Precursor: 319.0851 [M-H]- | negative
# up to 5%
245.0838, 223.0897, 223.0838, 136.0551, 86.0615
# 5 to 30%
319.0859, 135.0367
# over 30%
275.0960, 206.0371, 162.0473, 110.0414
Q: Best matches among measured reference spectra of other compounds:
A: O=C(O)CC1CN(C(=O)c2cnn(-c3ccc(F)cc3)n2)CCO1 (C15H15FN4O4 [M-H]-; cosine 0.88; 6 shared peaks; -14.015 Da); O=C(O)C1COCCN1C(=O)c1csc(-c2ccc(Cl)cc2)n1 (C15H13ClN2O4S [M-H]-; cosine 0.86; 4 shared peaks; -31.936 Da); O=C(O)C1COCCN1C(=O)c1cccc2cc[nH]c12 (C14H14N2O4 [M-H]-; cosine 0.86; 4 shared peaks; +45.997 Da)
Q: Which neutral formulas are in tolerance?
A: C14H13FN4O4 (+0.9 ppm), C17H20O2S2 (+6.0 ppm), C15H22Cl2O3 (-6.9 ppm), C12H21ClN4S2 (+8.6 ppm); 75 CHNOPSFCl formulas within 10 ppm
Q: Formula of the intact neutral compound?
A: C14H13FN4O4
Q: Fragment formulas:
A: 275.0960 C13H12FN4O2-; 162.0473 C8H5FN3-
Q: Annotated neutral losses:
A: CO2 (carbon dioxide) to 275.0960
Q: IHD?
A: 10
Q: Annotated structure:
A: O=C(O)C1COCCN1C(=O)c1cnn(-c2ccc(F)cc2)n1
Q: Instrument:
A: Bruker timsTOF Pro 2
Q: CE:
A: 20 eV
Q: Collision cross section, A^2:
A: 176.1
